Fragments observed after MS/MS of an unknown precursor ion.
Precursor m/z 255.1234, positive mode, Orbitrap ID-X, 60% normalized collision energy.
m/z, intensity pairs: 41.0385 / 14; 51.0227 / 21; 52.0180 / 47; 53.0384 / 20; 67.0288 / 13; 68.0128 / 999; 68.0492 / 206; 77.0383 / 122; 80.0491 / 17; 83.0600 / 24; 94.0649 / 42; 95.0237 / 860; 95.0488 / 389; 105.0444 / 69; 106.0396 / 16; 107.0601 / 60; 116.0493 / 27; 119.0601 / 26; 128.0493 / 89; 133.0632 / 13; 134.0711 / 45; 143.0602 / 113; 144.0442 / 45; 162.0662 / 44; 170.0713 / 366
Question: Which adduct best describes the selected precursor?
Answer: [M+H]+
Question: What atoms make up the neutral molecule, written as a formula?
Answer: C14H14N4O
Question: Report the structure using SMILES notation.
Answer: Nc1nc(C2CC2)ncc1C(=O)Nc1ccccc1
